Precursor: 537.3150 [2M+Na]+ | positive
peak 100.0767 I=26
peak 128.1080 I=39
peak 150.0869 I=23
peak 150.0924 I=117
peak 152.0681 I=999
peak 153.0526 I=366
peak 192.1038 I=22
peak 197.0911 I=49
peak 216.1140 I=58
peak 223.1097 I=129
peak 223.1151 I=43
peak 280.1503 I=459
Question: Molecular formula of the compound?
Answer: C13H23NO4
Question: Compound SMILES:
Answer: CC(C)(NC(=O)COCC1CC1)C(C)(C)C(=O)O
Question: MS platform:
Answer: Bruker timsTOF Pro 2
Question: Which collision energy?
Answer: 60 eV
Question: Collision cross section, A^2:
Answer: 231.6
